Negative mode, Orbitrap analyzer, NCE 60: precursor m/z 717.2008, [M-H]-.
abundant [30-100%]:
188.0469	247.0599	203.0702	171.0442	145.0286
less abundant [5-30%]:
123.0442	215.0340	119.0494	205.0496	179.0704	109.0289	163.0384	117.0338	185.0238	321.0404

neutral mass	718.2109
precursor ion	C34H37O17-
fragments	247.0599 C13H11O5-; 203.0702 C12H11O3-; 188.0469 C11H8O3-
formula	C34H38O17
rdbe	16
class	Organooxygen compounds
groups	ester; phenol; alcohol; methoxy; glycoside; benzene ring
name	Aloenin B
smiles	COc1cc(-c2c(C)cc(OC3OC(CO)C(O)C(O)C3O)cc2OC2OC(CO)C(O)C(O)C2OC(=O)C=Cc2ccc(O)cc2)oc(=O)c1
